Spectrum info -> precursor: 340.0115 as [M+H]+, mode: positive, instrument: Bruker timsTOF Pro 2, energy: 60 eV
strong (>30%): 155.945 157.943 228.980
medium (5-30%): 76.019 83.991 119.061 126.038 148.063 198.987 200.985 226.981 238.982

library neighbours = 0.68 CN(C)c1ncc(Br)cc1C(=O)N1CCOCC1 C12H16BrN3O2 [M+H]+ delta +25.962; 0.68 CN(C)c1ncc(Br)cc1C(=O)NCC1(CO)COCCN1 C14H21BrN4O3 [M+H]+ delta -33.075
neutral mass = 339.0041
formula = C13H14BrN3OS
rdbe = 8
smiles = CC(C)c1ncc(C(=O)N(C)c2ccc(Br)cn2)s1
